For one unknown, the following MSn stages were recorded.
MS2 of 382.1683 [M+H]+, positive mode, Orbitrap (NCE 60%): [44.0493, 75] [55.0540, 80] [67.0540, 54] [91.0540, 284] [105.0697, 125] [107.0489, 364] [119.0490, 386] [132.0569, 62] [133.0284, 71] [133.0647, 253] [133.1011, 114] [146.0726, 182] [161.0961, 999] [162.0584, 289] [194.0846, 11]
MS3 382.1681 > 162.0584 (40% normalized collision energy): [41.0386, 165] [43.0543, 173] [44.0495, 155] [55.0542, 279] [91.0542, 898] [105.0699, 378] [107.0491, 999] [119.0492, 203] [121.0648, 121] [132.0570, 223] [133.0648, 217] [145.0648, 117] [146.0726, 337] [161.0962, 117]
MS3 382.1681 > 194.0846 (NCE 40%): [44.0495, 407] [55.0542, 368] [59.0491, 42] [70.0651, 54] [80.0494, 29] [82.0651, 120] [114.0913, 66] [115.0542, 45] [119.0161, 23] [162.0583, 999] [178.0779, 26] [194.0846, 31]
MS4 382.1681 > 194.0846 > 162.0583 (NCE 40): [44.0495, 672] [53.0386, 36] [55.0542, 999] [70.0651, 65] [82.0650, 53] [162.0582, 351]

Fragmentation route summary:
C19H28NO5S+ -(C13H16O3)-> C6H12NO2S+
C19H28NO5S+ -(C12H12O2)-> C7H16NO3S+ -(CH4O)-> C6H12NO2S+
formula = C19H27NO5S
smiles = COCCN(C(=O)C1CC(C)(C)Oc2ccccc21)C1CCS(=O)(=O)C1
